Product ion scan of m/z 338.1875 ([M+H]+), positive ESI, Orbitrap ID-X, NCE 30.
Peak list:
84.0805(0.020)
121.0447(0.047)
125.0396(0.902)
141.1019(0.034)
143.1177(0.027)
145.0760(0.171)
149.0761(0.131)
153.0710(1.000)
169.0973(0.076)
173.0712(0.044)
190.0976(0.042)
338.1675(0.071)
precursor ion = C17H25FN3O3+
fragments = 153.0710 C9H10FO+; 145.0760 C9H9N2+; 125.0396 C7H6FO+
formula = C17H24FN3O3
smiles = CCOc1ccc(CNC(=O)N2CCCC(C(=O)NC)C2)cc1F
